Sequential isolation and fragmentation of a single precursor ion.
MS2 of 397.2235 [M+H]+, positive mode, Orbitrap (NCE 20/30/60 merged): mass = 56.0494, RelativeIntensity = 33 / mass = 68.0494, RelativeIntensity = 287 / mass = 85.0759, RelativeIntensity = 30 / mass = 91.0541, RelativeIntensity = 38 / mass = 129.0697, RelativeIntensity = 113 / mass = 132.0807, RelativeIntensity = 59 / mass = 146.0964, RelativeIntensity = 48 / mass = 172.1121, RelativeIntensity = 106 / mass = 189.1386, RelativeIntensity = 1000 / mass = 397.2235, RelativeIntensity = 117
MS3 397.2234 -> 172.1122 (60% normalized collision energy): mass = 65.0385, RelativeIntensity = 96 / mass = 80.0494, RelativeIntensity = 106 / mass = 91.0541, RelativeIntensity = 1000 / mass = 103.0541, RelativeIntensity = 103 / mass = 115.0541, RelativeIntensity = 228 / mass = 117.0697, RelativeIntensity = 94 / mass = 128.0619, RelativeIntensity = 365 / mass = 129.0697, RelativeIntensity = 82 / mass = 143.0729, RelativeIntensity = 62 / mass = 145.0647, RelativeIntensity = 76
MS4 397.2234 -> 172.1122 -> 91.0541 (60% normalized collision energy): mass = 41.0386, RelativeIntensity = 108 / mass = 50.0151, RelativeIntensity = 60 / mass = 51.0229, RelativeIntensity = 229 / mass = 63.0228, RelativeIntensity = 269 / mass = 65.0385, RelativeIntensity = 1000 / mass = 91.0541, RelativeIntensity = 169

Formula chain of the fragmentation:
C22H29N4O3+ -(C10H15N3O3)-> C12H14N+ -(C5H7N)-> C7H7+
Q: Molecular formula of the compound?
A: C22H28N4O3
Q: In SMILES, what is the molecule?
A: N1(C(=O)c2ccco2)CCN(C(=O)C(C)N2CC(N)C(c3ccccc3)C2)CC1
